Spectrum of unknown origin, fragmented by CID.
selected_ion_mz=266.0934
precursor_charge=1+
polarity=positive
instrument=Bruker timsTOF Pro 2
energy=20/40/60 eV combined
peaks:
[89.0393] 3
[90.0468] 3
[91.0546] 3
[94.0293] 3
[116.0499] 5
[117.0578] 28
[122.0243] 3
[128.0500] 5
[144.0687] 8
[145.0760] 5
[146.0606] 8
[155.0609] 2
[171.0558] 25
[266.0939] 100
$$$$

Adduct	[M+H]+
Formula	C15H11N3O2
Smiles	O=C(Nc1cnc2ccccc2c1)c1cc[nH]c(=O)c1
